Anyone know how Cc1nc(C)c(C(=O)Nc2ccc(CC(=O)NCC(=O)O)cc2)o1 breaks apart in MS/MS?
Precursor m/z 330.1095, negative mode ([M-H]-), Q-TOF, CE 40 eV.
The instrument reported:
74.025:59[C2H4NO2-] 96.046:21[C5H6NO-] 130.029:3[C8H4NO-] 158.025:100[C9H4NO2-] 186.055:2[C11H8NO2-] 211.088:3[C13H11N2O-] 255.077:19[C14H11N2O3-]
Collision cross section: 183.8
